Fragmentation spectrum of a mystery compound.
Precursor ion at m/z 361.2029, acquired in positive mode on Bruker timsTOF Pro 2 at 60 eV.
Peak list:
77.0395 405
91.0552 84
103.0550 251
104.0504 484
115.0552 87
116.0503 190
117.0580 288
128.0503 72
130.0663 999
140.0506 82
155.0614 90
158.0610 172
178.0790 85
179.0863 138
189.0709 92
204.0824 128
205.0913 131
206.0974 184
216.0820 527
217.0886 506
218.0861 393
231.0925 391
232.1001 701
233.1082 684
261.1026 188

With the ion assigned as [M+H]+, the free molecule has mass 361.2029 - 1.0073 = 360.1956.
Formula: C22H24N4O, +1.7 ppm, RDBE 13 (one of 50 candidates at 10 ppm).
Explained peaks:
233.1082 C16H13N2+, loss of C6H12N2O
232.1001 C16H12N2+, loss of C6H13N2O
231.0925 C16H11N2+, loss of C6H14N2O
218.0861 C15H10N2+, loss of C7H15N2O
217.0886 C16H11N+, loss of C6H14N3O
216.0820 C16H10N+, loss of C6H15N3O
77.0395 C6H5+, loss of C16H20N4O; phenyl
Annotated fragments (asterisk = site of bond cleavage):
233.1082 *c1cn(-c2ccccc2)nc1-c1ccccc1C
232.1001 *c1cn(-c2ccccc2)nc1-c1ccccc1C
231.0925 *c1cn(-c2ccccc2)nc1-c1ccccc1C
218.0861 *c1ccccc1-c1nn(-c2ccccc2)cc1*
Identification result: 3-(2-methylphenyl)-1-phenyl-N-[(pyrrolidin-2-yl)methyl]-1H-pyrazole-4-carboxamide (C22H24N4O) with SMILES Cc1ccccc1-c1nn(-c2ccccc2)cc1C(=O)NCC1CCCN1.
